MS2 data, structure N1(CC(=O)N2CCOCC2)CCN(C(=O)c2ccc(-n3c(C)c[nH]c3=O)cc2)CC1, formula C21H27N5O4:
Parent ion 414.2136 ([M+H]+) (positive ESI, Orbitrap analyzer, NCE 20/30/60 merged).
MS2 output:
130.0650(5) 132.0443(2) 145.0759(6) 173.0709(41) 201.0657(100)
205.0607(3) 299.1503(26) 414.2129(19)
